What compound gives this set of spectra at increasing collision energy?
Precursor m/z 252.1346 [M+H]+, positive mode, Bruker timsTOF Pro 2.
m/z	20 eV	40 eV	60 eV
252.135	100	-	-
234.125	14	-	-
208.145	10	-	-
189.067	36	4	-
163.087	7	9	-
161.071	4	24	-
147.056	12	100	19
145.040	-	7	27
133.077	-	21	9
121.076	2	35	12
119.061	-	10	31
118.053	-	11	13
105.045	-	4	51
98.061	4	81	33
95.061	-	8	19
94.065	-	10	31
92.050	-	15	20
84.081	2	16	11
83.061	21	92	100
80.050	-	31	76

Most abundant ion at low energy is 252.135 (C12H18N3O3+); at high energy it is 83.061 (C4H7N2+).
Question: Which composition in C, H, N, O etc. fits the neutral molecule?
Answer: C12H17N3O3
Question: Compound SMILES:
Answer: CCN1C(=O)CCC(C(=O)O)C1c1ccnn1C
